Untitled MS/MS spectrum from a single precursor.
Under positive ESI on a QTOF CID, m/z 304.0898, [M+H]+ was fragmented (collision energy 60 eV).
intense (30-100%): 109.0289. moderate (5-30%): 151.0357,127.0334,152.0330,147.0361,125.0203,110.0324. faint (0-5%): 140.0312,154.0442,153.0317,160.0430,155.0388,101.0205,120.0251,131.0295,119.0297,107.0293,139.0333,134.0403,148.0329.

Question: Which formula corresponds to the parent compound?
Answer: C15H11F2N3O2
Question: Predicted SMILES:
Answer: Cc1occc1C(=O)Nc1cc(-c2c(F)cccc2F)[nH]n1
